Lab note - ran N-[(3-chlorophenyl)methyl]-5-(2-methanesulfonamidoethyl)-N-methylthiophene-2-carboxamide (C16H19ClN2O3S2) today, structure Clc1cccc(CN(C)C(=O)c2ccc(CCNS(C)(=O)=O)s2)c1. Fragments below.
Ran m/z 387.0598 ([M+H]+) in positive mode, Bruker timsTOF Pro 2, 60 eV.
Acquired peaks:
large: m/z 125.0157 [C7H6Cl+]
medium: m/z 89.0392 [C7H5+]; 98.9999; 137.0063 [C7H5OS+]
small: m/z 111.0271 [C6H7S+]
